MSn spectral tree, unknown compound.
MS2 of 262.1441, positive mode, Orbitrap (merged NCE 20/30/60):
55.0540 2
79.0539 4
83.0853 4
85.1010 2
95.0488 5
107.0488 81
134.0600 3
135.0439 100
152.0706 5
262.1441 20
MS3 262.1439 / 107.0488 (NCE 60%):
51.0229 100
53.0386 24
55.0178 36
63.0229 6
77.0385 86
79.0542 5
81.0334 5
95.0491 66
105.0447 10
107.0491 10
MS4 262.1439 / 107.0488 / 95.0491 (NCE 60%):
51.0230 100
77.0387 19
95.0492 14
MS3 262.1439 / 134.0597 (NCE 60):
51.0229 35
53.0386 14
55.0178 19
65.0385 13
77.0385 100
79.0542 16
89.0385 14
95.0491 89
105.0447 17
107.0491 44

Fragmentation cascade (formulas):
C15H20NO3+, minus C8H13NO2 gives C7H7O+, minus C gives C6H7O+
C15H20NO3+, minus C7H12O2 gives C8H8NO+
Question: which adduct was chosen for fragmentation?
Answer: [M+H]+
Question: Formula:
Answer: C15H19NO3
Question: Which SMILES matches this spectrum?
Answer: O=C(CCC1CCC1)NCc1ccc(C(=O)O)cc1
